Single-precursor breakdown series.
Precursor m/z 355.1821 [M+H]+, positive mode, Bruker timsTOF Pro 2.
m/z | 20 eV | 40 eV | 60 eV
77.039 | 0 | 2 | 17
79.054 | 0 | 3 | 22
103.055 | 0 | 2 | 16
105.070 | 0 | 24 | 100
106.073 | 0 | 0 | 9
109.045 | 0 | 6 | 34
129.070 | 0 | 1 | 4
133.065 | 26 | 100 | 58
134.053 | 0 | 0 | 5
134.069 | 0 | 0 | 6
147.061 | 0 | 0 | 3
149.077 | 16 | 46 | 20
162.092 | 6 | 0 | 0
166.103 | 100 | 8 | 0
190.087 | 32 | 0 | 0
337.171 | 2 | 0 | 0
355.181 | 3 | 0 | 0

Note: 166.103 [C10H13FN+] is the top peak at low CE, replaced by 105.070 [C8H9+] once the energy is high.
Formula	C21H23FN2O2
Smiles	Cc1cc(C)cc(C(=O)NCC(=O)N2CCCC2c2ccc(F)cc2)c1
